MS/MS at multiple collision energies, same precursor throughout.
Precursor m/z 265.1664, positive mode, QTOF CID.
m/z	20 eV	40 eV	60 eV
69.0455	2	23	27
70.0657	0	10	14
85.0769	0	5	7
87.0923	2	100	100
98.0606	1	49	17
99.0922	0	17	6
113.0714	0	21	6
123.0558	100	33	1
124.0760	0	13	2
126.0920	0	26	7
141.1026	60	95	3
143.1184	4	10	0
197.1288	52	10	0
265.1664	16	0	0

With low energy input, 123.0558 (C6H7N2O+) is the prominent product ion; with high energy input, 87.0923 (C4H11N2+) is.
Question: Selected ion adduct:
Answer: [M+H]+
Question: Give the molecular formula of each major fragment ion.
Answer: 197.1288 C10H17N2O2+, 143.1184 C7H15N2O+, 141.1026 C7H13N2O+, 126.0920 C7H12NO+, 124.0760 C7H10NO+, 123.0558 C6H7N2O+, 113.0714 C5H9N2O+, 99.0922 C5H11N2+
Question: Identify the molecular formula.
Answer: C13H20N4O2
Question: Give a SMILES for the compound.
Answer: CCC(=O)N1CCN(C(=O)CCn2cccn2)CC1
